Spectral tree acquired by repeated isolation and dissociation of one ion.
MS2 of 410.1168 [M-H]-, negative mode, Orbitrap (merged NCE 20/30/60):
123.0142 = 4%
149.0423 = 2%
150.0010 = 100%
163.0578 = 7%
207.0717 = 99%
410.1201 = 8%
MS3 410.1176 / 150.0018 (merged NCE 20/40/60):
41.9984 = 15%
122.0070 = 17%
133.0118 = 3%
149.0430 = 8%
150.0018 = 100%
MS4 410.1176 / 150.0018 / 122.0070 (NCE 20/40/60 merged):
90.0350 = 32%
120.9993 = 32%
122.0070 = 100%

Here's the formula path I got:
C21H20N3O4S-, minus C14H16N2O3 gives C7H4NOS-, minus CO gives C6H4NS-
Q: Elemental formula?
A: C21H21N3O4S
Q: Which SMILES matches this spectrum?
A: CCCCC(=O)Nc1ccc(SCc2nnc(-c3ccc4c(c3)OCO4)o2)cc1
Q: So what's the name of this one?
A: N-[4-({[5-(2H-1,3-BENZODIOXOL-5-YL)-1,3,4-OXADIAZOL-2-YL]METHYL}SULFANYL)PHENYL]PENTANAMIDE
